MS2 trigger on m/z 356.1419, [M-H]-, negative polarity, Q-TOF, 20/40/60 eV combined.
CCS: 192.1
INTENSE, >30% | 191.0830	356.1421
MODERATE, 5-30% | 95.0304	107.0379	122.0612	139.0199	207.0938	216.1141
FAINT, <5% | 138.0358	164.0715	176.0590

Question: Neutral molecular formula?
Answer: C19H20FN3O3
Question: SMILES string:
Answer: CCc1c[nH]c(=O)c(C(=O)N2CCN(C(=O)c3ccc(F)cc3)CC2)c1
